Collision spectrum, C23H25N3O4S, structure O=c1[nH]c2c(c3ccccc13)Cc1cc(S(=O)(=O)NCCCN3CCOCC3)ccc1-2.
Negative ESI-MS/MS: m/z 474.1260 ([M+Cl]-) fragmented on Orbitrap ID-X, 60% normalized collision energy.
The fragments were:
peakList:
  438.149: 19  # C23H24N3O4S-
  262.050: 6
  247.063: 19
  235.063: 21
  234.055: 17
  232.076: 25
  231.068: 100
  207.068: 15
